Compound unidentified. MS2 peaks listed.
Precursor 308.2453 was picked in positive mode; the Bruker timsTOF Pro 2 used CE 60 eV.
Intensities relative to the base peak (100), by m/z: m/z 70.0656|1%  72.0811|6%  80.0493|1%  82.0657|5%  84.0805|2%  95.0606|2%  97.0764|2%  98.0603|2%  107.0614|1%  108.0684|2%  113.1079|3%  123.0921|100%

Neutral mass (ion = [M+H]+): 308.2453 - 1.0073 = 307.2380 Da.
6 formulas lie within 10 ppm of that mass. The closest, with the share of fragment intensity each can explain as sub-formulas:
C13H30FN5O2 -1.1 ppm, 12%
C16H29N5O +2.6 ppm, 100%
C14H34N3O2P -2.7 ppm, 12%
C15H34ClN3O -3.3 ppm, 6%
C13H33N5OS -8.3 ppm, 10%
Consensus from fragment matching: C16H29N5O (+2.6 ppm error, RDBE 5).
Main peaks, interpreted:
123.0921 C7H11N2+, loss of C9H19N3O
113.1079 C6H13N2+, loss of C10H17N3O
82.0657 C5H8N+, loss of C11H22N4O
72.0811 C4H10N+, loss of C12H20N4O
Bond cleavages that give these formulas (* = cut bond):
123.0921 *C(C)c1c(C)n[nH]c1C
72.0811 *CCN(C)C
Pretty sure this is 2-(3,5-dimethyl-1H-pyrazol-4-yl)-1-{4-[2-(dimethylamino)ethyl]piperazin-1-yl}propan-1-one, C16H29N5O, SMILES C1CN(C(=O)C(C)c2c(C)n[nH]c2C)CCN1CCN(C)C.
